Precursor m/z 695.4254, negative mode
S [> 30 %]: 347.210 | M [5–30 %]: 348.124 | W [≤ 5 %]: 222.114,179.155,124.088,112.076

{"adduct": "[2M-H]-", "neutral_mass": "348.2161", "formula": "C18H28N4O3", "smiles": "CC(C)(C)c1cn(C2CC(C(=O)O)CC2NC(=O)C2CCCC2)nn1", "name": "(3S,4R)-3-(4-tert-butyl-1H-1,2,3-triazol-1-yl)-4-cyclopentaneamidocyclopentane-1-carboxylic acid", "instrument": "Bruker timsTOF Pro 2", "collision_energy": "20/40/60 eV combined", "ccs": "264.2"}
